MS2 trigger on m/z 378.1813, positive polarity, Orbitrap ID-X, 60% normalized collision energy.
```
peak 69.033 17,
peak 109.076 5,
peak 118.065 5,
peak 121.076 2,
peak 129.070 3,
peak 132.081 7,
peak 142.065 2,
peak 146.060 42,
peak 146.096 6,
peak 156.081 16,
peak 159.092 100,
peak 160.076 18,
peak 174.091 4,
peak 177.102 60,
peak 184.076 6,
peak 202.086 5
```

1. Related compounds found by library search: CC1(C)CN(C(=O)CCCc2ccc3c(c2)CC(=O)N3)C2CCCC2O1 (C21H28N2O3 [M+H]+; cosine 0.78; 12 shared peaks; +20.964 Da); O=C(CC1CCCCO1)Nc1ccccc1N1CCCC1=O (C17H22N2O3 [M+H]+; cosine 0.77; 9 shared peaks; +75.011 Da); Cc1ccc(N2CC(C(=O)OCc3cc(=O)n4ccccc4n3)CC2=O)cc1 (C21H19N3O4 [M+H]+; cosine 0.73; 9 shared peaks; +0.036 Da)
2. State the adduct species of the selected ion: [M+H]+
3. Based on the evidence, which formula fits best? C22H23N3O3
4. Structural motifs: amide; lactam; benzene ring
5. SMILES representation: c1cccc(N2CCCC2=O)c1NC(=O)CCCc1ccc2c(c1)CC(=O)N2
